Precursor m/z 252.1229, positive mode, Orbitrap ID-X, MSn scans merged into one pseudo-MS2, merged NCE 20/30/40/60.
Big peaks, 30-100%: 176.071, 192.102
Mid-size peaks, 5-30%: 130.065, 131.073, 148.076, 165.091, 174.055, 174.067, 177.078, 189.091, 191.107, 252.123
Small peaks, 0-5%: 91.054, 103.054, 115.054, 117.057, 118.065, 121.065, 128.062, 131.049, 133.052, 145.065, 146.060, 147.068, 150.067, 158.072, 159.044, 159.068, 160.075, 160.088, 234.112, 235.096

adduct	[M+H]+
neutral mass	251.1158
formula	C13H17NO4
fragments	192.102 C11H14NO2+; 189.091 C12H13O2+; 177.078 C10H11NO2+; 176.071 C10H10NO2+; 174.055 C10H8NO2+; 165.091 C10H13O2+; 148.076 C9H10NO+; 131.073 C9H9N+
smiles	COc1cc2c(cc1OC)C(CC(=O)O)NCC2
